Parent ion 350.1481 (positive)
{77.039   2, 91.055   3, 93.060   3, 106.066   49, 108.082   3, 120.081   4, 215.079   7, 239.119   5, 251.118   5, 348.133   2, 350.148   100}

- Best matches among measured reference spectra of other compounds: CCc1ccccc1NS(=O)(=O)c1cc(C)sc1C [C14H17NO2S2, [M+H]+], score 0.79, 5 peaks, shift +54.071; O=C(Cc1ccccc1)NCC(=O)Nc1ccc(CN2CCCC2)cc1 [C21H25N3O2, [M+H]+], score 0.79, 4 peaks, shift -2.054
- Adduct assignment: [M+H]+
- Best-fit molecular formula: C18H18F3N3O
- Substructure-indicative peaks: 91.055 = benzyl/tropylium
- Identify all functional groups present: amide; tertiary amine; benzene ring; pyridine; trifluoromethyl
- Give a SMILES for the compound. O=C(CCc1ccncc1)Nc1cccc2c1CN(CC(F)(F)F)C2
- Instrument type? Bruker timsTOF Pro 2
- Which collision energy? stepped 20/40/60 eV
- CCS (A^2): 173.5
